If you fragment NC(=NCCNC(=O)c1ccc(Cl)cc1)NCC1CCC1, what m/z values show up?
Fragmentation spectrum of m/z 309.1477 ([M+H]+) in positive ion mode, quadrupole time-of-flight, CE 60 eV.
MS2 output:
mz = [75.024, 111.000, 138.996, 182.038]
y = [3, 67, 100, 9]
